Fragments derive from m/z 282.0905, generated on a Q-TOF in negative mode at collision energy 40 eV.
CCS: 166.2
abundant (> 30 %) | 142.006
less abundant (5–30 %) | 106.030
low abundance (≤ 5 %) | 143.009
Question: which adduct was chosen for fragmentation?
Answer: [M-H]-
Question: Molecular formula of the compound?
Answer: C14H18ClNO3
Question: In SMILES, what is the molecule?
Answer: CCC1CC(C(=O)Nc2cc(Cl)ccc2O)CCO1
